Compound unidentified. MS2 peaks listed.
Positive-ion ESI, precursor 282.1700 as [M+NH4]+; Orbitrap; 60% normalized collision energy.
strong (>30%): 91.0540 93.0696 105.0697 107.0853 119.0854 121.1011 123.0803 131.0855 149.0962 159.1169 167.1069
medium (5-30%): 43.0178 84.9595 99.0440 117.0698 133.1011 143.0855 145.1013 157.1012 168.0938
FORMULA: C15H20O4
NAME: Ambrosic acid
SMILES: C=C(C(=O)O)C1CC2(C)C(=O)CCC23OC1CC3C
MAIN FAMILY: Asteraceae
